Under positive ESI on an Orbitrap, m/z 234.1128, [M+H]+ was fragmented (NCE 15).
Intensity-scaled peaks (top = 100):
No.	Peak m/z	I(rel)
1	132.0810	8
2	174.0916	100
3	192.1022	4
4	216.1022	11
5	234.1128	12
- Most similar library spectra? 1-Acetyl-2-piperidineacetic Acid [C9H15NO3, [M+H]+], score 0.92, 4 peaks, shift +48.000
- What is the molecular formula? C13H15NO3
- Identify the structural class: Organoheterocyclic compounds > Tetrahydroisoquinolines
- What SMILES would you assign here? CC(=O)N1CCc2ccccc2C1CC(=O)O
